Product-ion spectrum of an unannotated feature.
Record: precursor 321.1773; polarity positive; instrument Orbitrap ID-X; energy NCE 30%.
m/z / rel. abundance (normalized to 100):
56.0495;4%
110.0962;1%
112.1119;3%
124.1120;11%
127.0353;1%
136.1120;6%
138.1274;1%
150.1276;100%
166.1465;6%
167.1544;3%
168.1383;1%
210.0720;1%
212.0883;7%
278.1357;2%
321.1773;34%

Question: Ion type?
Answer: [M+H]+
Question: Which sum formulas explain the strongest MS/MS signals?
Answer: 212.0883 C11H12F2NO+, 150.1276 C10H16N+, 124.1120 C8H14N+
Question: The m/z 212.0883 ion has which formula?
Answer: C11H12F2NO+
Question: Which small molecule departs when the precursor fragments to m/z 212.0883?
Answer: C7H11N
Question: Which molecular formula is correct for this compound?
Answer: C18H22F2N2O
Question: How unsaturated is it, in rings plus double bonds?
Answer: 8
Question: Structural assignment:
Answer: O=C(Cc1ccc(F)cc1F)N1CC(N2CC3CCCC3C2)C1
